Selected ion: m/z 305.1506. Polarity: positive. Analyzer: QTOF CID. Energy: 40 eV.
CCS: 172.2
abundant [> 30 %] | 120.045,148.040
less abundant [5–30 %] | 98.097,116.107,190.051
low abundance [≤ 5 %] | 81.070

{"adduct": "[M+H]+", "formula": "C16H20N2O4", "smiles": "CC1(C)CN(C(=O)CC2Oc3ccccc3NC2=O)CC1O"}
